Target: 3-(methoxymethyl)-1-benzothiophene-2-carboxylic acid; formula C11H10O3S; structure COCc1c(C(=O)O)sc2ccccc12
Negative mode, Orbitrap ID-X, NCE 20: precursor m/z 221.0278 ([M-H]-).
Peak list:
147.0270 / 20.9% <C9H7S->; 159.0269 / 6.0% <C10H7S->; 177.0374 / 100.0% <C10H9OS->; 221.0273 / 4.4% <C11H9O3S->
